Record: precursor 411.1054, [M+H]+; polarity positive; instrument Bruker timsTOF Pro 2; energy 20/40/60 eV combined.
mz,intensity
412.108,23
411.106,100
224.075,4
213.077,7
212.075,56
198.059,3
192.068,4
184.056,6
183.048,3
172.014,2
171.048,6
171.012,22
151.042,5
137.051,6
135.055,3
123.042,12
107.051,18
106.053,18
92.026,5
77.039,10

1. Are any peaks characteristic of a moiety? 77.039 = phenyl
2. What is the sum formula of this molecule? C16H16F2N6O3S
3. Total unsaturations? 11
4. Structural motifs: methoxy; sulfonamide; benzene ring
5. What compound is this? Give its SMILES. COc1ccc(S(=O)(=O)N2CC(Nc3ccc4nnc(C(F)F)n4n3)C2)cc1
